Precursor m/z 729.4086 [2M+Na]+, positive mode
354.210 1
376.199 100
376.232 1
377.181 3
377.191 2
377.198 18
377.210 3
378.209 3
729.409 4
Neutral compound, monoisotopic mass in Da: 353.2103
Formula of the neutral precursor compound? C21H27N3O2
Main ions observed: 376.199 C21H27N3NaO2+
Instrument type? Bruker timsTOF Pro 2
CE: 20 eV
Collision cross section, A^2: 275.2
